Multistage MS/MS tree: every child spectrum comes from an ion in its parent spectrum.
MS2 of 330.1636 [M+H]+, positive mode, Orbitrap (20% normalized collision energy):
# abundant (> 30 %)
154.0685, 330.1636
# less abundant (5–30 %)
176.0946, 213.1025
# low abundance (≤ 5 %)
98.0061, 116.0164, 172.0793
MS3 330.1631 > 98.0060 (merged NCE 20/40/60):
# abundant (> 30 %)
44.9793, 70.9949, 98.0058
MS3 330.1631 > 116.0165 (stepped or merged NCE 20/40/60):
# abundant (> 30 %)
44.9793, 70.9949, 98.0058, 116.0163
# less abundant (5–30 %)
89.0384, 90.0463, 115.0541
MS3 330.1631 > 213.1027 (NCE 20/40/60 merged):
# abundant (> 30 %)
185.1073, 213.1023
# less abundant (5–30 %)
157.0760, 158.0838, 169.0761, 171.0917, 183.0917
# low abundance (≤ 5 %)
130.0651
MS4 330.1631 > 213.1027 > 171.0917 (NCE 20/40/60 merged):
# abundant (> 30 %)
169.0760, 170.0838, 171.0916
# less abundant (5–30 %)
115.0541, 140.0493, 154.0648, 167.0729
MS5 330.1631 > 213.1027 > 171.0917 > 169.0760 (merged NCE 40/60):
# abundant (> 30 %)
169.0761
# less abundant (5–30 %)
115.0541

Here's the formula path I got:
C18H24N3OS+ -(C14H20N2O)-> C4H4NS+
Question: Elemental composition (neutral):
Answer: C18H23N3OS
Question: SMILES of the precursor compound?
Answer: CC(C)(C)c1nc(CNc2ccc3c(c2)CCCC(=O)N3)cs1
